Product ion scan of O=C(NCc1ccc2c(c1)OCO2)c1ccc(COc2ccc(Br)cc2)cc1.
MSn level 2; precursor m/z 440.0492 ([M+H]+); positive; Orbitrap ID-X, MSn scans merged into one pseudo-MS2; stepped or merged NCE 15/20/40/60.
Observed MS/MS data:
ion 51.023: 0.53, ion 77.038: 0.38 (C6H5+), ion 79.054: 0.10 (C6H7+), ion 89.038: 0.03 (C7H5+), ion 90.046: 0.26 (C7H6+), ion 95.049: 0.12 (C6H7O+), ion 105.033: 0.10 (C7H5O+), ion 118.041: 0.22 (C8H6O+), ion 135.044: 1.00 (C8H7O2+), ion 288.986: 0.17 (C14H10BrO2+), ion 440.049: 0.03 (C22H19BrNO4+)
